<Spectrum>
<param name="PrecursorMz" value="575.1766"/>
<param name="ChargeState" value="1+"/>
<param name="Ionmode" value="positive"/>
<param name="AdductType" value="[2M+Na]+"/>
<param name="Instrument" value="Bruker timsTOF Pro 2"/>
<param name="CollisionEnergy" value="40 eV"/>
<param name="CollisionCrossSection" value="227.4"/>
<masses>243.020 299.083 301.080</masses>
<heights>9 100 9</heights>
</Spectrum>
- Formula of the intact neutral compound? C14H16N2O2S
- What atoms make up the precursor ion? C28H32N4NaO4S2+
- Assign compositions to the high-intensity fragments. 243.020 C10H8N2NaO2S+
- Molecular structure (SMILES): CC1(C)CCN1C(=O)Cc1coc(-c2cccs2)n1
